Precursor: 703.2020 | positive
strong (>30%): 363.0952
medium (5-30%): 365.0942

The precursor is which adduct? [2M+Na]+. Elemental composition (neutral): C16H18F2N2O2S. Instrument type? Bruker timsTOF Pro 2. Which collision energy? 40 eV. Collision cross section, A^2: 248.3.
